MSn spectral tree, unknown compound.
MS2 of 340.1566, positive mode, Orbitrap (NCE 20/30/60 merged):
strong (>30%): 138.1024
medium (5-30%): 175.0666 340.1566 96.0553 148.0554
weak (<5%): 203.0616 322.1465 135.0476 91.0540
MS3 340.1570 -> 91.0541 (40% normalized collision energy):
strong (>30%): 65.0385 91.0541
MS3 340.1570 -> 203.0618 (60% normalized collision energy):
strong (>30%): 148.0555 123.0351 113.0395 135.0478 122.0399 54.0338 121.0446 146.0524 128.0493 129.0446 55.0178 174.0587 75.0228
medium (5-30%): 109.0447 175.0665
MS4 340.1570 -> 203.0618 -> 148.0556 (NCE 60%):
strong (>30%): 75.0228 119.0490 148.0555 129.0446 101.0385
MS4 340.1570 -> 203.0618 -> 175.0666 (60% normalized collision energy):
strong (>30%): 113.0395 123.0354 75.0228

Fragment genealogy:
C18H19FN5O+ -(C7H11N3)-> C11H8FN2O+ -(C2HNO)-> C9H7FN+
C18H19FN5O+ -(C7H11N3)-> C11H8FN2O+ -(CO)-> C10H8FN2+
{"adduct": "[M+H]+", "formula": "C18H18FN5O", "smiles": "n1c(CC(=O)Nc2cc3n(n2)CCCC3)ccn1-c1ccc(F)cc1"}
